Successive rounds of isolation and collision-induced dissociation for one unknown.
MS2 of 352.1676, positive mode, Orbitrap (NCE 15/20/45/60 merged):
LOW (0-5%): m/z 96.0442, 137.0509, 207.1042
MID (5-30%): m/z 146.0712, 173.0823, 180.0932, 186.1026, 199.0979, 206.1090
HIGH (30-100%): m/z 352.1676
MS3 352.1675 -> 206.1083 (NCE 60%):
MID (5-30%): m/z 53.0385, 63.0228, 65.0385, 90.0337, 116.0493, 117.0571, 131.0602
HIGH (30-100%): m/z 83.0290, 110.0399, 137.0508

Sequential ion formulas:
C18H19FN7+ -(C7H6N4)-> C11H13FN3+
1. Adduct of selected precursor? [M+H]+
2. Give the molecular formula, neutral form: C18H18FN7
3. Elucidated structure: Fc1c(C2CC2)ncnc1N1CCN(c2ncnc3cnccc23)CC1
